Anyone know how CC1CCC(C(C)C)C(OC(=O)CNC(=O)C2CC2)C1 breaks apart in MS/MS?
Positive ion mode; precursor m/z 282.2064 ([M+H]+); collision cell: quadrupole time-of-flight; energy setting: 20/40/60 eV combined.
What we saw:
[
1) [83.0874, 12%] C6H11+
2) [98.0624, 8%]
3) [144.0665, 100%] C6H10NO3+
4) [145.0754, 12%]
]
Collision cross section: 251.5
